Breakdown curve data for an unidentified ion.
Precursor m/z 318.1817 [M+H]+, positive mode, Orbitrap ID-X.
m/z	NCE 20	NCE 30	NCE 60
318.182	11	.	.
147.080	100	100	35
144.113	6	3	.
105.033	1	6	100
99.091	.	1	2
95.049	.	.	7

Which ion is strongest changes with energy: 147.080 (C10H11O+) at the low end, 105.033 (C7H5O+) at the high end.
{"formula": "C17H23N3O3", "smiles": "NC(=O)CN1CCN(C(=O)C2(c3ccccc3)CCCO2)CC1"}
